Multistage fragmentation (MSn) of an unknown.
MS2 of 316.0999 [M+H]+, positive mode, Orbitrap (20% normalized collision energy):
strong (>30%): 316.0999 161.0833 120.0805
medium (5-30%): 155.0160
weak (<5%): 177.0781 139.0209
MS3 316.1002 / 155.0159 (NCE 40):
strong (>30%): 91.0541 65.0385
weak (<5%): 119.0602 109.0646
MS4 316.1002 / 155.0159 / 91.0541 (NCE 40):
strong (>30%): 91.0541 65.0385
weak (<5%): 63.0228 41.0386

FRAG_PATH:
C17H18NO3S+, minus C10H11NO gives C7H7O2S+, minus O2S gives C7H7+
{"formula": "C17H17NO3S", "smiles": "C1Cc2ccccc2N1C(=O)CS(=O)(=O)c1ccc(C)cc1"}
